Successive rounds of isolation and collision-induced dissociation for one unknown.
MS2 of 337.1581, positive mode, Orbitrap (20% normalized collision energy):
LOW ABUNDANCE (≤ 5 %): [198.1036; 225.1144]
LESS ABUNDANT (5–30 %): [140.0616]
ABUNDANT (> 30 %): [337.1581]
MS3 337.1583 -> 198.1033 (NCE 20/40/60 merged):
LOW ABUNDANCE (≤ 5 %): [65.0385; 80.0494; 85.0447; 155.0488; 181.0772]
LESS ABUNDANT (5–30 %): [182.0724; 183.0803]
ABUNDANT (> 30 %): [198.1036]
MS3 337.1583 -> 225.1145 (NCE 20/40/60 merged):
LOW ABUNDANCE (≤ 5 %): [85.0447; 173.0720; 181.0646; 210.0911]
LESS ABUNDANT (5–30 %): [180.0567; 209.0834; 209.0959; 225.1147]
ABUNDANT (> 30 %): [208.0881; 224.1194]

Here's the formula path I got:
C15H19F2N6O+ -(C6H6FN3)-> C9H13FN3O+
C15H19F2N6O+ -(C5H5FN2)-> C10H14FN4O+
1. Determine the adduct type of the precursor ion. [M+H]+
2. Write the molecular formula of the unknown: C15H18F2N6O
3. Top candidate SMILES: CC(C)c1nc(N2CCN(c3ncncc3F)CC2)[nH]c(=O)c1F
